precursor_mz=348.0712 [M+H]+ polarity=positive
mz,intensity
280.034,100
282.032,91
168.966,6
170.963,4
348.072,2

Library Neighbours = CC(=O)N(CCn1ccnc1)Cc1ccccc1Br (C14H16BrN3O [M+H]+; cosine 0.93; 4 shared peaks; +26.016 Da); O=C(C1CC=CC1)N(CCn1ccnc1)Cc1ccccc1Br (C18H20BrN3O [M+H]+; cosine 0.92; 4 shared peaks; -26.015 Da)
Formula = C16H18BrN3O
Fragments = 280.034 C13H15BrNO+; 168.966 C7H6Br+
Smiles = O=C(C1CC1)N(CCn1ccnc1)Cc1ccccc1Br
Instrument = Bruker timsTOF Pro 2
Collision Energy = 20 eV
Ccs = 168.5
